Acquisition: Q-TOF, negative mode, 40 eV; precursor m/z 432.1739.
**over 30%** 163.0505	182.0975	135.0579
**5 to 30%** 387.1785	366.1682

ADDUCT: [M+HCOO]-
CANDIDATE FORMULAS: C18H24F3N3O3 (-3.3 ppm), C14H30ClN3O7 (-4.0 ppm), C27H21N3 (+5.6 ppm), C14H26ClN9S (+9.4 ppm); 77 CHNOPSFCl formulas within 10 ppm
FORMULA: C18H24F3N3O3
FRAGMENTS: 163.0505 C8H7N2O2-
RDBE: 7
SMILES: COc1cccc(CNC(=O)N2CCC(C(F)(F)F)C3(CCOCC3)C2)n1
